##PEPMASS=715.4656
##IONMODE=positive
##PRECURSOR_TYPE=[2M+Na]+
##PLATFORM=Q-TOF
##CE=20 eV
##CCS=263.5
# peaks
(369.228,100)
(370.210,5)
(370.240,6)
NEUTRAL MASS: 346.2369
FORMULA: C19H30N4O2
